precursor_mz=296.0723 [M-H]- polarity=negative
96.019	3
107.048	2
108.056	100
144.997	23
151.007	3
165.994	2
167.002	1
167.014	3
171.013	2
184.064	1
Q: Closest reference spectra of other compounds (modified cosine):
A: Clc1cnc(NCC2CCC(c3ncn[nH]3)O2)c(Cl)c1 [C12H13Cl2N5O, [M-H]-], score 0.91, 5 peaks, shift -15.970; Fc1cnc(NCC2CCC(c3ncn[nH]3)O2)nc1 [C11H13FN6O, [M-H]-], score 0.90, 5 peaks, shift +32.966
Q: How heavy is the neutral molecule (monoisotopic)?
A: 297.0793
Q: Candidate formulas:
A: C12H13ClFN5O (+1.0 ppm), C11H13FN5O2P (+1.6 ppm), C7H13F2N7O2S (-8.0 ppm); 44 CHNOPSFCl formulas within 10 ppm
Q: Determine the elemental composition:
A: C12H13ClFN5O
Q: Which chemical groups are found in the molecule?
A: pyridine, aryl fluoride, aryl chloride
Q: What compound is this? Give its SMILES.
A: Fc1cc(Cl)cnc1NCC1CCC(c2ncn[nH]2)O1
Q: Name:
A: 5-chloro-3-fluoro-N-{[(2R,5S)-5-(1H-1,2,4-triazol-5-yl)oxolan-2-yl]methyl}pyridin-2-amine
Q: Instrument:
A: Bruker timsTOF Pro 2
Q: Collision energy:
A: 40 eV
Q: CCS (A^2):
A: 165.2
